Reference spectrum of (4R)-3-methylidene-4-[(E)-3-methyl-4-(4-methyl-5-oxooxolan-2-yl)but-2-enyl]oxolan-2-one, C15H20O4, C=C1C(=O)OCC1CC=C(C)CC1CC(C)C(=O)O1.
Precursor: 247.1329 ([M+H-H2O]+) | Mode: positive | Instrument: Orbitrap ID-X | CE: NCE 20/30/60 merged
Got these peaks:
mz: 91.054, int: 0.42; mz: 105.070, int: 0.33; mz: 145.101, int: 0.26; mz: 201.127, int: 0.45; mz: 229.123, int: 0.54; mz: 247.133, int: 1.00
